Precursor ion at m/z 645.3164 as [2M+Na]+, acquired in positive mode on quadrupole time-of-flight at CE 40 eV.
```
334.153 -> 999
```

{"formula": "C18H21N3O2", "rdbe": "10"}
